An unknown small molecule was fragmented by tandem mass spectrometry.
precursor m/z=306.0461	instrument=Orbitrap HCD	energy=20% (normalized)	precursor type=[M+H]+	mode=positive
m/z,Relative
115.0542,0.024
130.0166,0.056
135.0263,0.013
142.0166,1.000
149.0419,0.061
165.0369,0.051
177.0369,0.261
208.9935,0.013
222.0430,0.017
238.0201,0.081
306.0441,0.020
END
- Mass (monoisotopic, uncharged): 305.0390
- Peak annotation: 238.0201 C10H9ClN3S+, 177.0369 C10H9OS+, 149.0419 C9H9S+, 142.0166 C5H5ClN3+, 130.0166 C4H5ClN3+
- What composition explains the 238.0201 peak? C10H9ClN3S+
- Proposed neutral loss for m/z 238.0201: C4H4O
- Give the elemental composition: C14H12ClN3OS
- RDB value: 10
- What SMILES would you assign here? c1nc(NCC(c2ccsc2)c2ccco2)ncc1Cl
